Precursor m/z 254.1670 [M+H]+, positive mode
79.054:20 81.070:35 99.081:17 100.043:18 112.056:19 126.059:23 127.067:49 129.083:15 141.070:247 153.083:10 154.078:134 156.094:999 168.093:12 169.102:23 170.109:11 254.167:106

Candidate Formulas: C13H20FN3O (+2.7 ppm), C11H25FNO2P (-3.8 ppm), C16H19N3 (+7.2 ppm); 9 CHNOPSFCl formulas within 10 ppm
Formula: C13H20FN3O
Fragments: 156.094 C7H11FN3+; 154.078 C7H9FN3+; 127.067 C6H8FN2+; 81.070 C6H9+
Smiles: CCc1ncnc(N(C)CC2CCCCO2)c1F
Instrument: Bruker timsTOF Pro 2
Collision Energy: 40 eV
Ccs: 155.7
